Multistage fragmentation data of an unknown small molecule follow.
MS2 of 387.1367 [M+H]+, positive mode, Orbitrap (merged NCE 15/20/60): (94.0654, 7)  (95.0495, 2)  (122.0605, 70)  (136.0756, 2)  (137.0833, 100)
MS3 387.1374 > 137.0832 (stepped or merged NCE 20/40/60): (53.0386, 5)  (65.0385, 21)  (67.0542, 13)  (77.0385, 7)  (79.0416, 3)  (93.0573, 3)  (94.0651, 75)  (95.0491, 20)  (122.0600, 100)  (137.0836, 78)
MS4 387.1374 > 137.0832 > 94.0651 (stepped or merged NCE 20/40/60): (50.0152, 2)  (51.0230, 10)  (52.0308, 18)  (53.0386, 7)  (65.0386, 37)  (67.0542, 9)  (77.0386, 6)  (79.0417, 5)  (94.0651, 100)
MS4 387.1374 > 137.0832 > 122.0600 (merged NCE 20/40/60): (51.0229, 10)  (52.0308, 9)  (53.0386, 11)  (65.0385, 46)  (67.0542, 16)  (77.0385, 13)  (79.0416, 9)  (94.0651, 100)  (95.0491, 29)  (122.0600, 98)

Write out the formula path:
C20H23N2O4S+ -(C12H12NO3S)-> C8H11NO+ -(C2H3O)-> C6H8N+
C20H23N2O4S+ -(C12H12NO3S)-> C8H11NO+ -(CH3)-> C7H8NO+
Question: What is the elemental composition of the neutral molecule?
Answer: C20H22N2O4S
Question: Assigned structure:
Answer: c1cccc(OC)c1N(C)S(=O)(=O)c1ccc2c(c1)N(C(=O)C1CC1)CC2
